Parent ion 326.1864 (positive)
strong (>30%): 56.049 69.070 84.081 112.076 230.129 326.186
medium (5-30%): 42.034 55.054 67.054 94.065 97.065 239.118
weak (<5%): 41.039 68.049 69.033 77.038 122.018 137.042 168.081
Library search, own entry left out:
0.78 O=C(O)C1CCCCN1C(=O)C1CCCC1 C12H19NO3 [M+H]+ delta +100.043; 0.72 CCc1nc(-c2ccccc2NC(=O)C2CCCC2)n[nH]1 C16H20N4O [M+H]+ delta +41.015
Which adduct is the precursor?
[M+H]+
State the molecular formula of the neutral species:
C19H23N3O2
Molecular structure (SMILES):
O=C(C1CCCC1)N1CCC(c2noc(-c3ccccc3)n2)CC1
Compound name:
1-CYCLOPENTANECARBONYL-4-(5-PHENYL-1,2,4-OXADIAZOL-3-YL)PIPERIDINE
Instrument:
Orbitrap ID-X, MSn scans merged into one pseudo-MS2
Collision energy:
merged NCE 20/30/40/60
